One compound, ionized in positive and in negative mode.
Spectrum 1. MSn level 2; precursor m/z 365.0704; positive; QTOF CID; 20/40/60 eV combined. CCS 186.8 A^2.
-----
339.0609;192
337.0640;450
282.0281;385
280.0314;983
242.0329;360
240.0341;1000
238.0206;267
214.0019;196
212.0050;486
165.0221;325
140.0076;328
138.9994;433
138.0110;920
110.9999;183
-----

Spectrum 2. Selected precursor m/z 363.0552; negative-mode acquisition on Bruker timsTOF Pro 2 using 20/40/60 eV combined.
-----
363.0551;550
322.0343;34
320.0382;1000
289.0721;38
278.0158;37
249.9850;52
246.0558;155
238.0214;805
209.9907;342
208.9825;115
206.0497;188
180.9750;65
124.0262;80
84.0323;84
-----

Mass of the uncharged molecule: 364.0631 from 365.0704 as [M+H]+, 364.0625 from 363.0552 as [M-H]-.
Q: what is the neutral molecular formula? C13H13ClN8OS
Label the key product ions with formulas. from the [M+H]+ precursor, 280.0314 C12H11ClN3OS+, 238.0206 C10H9ClN3S+, 212.0050 C8H7ClN3S+, 110.9999 C6H4Cl+
Can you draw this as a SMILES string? CCn1c(SCC(=O)Nc2nnn[nH]2)nnc1-c1cccc(Cl)c1
